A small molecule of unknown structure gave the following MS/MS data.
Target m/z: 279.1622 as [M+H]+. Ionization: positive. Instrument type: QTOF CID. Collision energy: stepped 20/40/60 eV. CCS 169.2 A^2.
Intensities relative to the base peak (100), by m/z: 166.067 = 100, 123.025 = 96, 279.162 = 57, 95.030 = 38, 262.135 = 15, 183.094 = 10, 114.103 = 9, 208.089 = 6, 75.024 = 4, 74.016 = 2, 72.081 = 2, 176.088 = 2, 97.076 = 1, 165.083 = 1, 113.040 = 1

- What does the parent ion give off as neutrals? H3N (ammonia) to 262.135
- Give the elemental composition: C14H19FN4O
- Suggested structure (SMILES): C=C(C)CNC(N)=NCCNC(=O)c1ccc(F)cc1
